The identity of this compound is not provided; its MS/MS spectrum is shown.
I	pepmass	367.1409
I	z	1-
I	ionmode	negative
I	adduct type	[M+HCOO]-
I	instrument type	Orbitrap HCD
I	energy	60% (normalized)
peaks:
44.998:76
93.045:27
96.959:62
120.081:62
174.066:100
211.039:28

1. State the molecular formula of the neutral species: C18H18N4O2
2. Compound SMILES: Cc1cccc(NC(=O)Nc2c(C)nc3ccccn3c2=O)c1C
